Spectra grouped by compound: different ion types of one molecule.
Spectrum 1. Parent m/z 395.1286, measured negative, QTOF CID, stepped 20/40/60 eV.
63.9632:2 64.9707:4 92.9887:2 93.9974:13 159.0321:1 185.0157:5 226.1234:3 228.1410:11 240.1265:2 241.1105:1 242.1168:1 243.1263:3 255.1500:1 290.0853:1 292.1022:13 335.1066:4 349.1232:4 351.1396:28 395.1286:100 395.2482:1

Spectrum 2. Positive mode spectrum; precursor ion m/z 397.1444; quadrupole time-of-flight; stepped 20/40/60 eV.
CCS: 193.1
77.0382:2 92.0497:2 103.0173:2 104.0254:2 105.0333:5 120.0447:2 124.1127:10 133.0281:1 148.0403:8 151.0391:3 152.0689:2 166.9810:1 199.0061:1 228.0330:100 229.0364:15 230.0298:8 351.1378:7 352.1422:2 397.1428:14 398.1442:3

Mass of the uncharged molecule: 396.1359 from 395.1286 as [M-H]-, 396.1371 from 397.1444 as [M+H]+.
MolecularFormula: C18H24N2O6S. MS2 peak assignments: from the [M-H]- precursor, 351.1396 C17H23N2O4S-, 292.1022 C15H18NO3S-, 228.1410 C15H18NO-, 93.9974 CH4NO2S-, 64.9707 HO2S-. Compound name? 1-[4-methoxy-3-(methylsulfamoyl)benzoyl]-octahydro-1H-indole-2-carboxylic acid. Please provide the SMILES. CNS(=O)(=O)c1cc(C(=O)N2C(C(=O)O)CC3CCCCC32)ccc1OC.
